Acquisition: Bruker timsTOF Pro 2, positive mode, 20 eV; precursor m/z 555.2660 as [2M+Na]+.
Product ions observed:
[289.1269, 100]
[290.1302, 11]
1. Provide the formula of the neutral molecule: C12H18N4O3
